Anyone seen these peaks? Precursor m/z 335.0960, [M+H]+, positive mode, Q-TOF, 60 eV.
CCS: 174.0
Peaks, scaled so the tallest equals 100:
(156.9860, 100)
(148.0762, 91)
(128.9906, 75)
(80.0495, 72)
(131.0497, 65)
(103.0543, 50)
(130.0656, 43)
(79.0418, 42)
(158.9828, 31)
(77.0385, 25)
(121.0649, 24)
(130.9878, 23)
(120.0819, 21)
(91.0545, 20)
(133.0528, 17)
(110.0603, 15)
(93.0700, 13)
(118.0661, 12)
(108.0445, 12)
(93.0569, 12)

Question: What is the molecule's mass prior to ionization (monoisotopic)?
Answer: 334.0884
Question: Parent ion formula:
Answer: C17H17ClFN2O2+
Question: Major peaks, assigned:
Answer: 156.9860 C7H3ClFO+; 148.0762 C9H10NO+; 131.0497 C9H7O+; 130.0656 C9H8N+; 128.9906 C6H3ClF+; 103.0543 C8H7+; 80.0495 C5H6N+; 79.0418 C5H5N+
Question: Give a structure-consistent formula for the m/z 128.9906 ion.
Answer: C6H3ClF+
Question: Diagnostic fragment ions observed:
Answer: 77.0385 = phenyl
Question: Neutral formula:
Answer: C17H16ClFN2O2
Question: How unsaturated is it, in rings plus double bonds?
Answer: 10
Question: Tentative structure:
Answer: C1(N(C)C(=O)c2ccc(F)cc2Cl)CCOC1c1cccnc1
